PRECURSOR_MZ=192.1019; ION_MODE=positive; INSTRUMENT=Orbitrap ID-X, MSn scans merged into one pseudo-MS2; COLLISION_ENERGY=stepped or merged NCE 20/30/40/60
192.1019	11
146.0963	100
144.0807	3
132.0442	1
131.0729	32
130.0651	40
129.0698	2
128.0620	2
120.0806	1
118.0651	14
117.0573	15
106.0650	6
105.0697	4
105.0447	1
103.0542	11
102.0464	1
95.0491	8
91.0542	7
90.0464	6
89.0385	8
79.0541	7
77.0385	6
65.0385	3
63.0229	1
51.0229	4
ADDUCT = [M+H]+
NEUTRAL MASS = 191.0946
FORMULA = C11H13NO2
FRAGMENTS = 146.0963 C10H12N+; 131.0729 C9H9N+; 130.0651 C9H8N+
SMILES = CC1CC(C(=O)O)c2ccccc2N1
